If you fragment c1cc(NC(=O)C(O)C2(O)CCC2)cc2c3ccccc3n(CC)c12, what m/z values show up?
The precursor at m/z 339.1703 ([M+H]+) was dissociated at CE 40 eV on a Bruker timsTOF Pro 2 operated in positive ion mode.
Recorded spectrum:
**Small** 194.0913, 247.1231, 274.1093, 275.1169
**Medium** 181.0771, 182.0852, 195.0948, 208.0637, 209.0706, 211.1228, 237.1027
**Large** 209.1080
CCS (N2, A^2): 188.4
